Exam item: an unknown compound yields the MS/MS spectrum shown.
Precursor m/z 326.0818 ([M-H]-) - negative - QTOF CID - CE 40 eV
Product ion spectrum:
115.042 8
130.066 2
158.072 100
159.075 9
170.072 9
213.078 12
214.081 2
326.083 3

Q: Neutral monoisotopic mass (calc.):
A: 327.0887
Q: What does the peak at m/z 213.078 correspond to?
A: C11H9N4O-
Q: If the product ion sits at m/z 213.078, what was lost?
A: C5H4ClN
Q: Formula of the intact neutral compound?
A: C16H14ClN5O
Q: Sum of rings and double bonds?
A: 12
Q: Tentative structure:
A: O=C(NCCc1nc(-c2ccccc2)n[nH]1)c1ccc(Cl)cn1
